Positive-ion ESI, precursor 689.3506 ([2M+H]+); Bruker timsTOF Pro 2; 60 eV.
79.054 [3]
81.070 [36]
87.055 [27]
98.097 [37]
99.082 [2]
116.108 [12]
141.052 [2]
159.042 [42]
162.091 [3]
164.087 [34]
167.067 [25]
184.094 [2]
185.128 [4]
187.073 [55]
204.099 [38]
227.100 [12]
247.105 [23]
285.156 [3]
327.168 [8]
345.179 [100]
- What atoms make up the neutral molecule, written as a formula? C17H23F3N2O2
- What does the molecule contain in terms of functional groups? alcohol; urea; benzene ring; trifluoromethyl
- Give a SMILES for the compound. CC(Cc1ccc(C(F)(F)F)cc1)NC(=O)NC1CCC(O)CC1
